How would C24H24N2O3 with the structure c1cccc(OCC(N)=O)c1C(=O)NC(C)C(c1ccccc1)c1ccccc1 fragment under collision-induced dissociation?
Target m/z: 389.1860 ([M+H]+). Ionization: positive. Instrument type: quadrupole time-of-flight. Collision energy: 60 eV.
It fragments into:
Big peaks (30-100%) at m/z 121.029.
Mid-size peaks (5-30%) at m/z 91.055 93.034 115.055 117.070.
Small peaks (0-5%) at m/z 65.039.
